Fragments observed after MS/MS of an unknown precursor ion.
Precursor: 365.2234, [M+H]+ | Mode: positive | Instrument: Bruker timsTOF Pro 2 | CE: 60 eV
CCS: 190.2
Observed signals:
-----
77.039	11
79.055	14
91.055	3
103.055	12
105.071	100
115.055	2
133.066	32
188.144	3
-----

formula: C23H28N2O2
smiles: Cc1ccccc1CC1CCCN1CC(=O)NC1CCOc2ccccc21
name: N-(3,4-dihydro-2H-1-benzopyran-4-yl)-2-{2-[(2-methylphenyl)methyl]pyrrolidin-1-yl}acetamide
